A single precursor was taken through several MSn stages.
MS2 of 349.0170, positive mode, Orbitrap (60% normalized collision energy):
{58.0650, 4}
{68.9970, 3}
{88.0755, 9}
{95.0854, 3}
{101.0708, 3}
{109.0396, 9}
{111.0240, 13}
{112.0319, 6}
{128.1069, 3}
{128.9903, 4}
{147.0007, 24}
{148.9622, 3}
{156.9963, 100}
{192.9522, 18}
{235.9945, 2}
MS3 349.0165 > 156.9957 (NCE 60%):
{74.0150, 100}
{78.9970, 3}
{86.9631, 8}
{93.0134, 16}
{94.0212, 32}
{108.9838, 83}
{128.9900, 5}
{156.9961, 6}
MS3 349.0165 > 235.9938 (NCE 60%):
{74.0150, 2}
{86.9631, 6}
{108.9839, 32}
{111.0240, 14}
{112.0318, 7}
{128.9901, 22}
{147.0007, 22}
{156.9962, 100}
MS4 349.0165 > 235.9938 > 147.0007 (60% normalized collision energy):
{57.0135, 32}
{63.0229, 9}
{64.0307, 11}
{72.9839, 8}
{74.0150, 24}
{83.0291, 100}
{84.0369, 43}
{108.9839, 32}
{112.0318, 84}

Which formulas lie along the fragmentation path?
C11H11ClFN4O4S+ -(C3H3N3O2)-> C8H8ClFNO2S+
1. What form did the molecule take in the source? [M+H]+
2. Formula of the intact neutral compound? C11H10ClFN4O4S
3. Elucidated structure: O=C(O)c1cn(CCNS(=O)(=O)c2ccc(F)c(Cl)c2)nn1
